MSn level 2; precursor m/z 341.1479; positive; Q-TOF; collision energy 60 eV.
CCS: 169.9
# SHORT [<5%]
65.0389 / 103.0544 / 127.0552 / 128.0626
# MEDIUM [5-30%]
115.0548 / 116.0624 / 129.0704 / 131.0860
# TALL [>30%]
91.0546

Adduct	[M+H]+
Neutral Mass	340.1399
Fragments	131.0860 C10H11+; 129.0704 C10H9+; 128.0626 C10H8+; 116.0624 C9H8+; 91.0546 C7H7+
Formula	C17H19F3N2O2
Rdbe	8
Groups	amide; benzene ring; pyrrolidine; trifluoromethyl
Smiles	Cc1ccccc1C1(C(=O)N2CC(C(N)=O)C(C(F)(F)F)C2)CC1
